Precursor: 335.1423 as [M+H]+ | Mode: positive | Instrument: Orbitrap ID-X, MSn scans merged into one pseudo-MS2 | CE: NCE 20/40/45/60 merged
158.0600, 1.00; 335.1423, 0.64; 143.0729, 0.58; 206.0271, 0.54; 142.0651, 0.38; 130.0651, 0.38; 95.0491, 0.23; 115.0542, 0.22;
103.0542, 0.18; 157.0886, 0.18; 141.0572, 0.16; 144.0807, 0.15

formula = C17H22N2O3S
name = 5-[(3-ethyl-3-methylmorpholin-4-yl)sulfonyl]-6-methylquinoline
smiles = C(C)C1(C)COCCN1S(=O)(=O)c1c(C)ccc2ncccc12
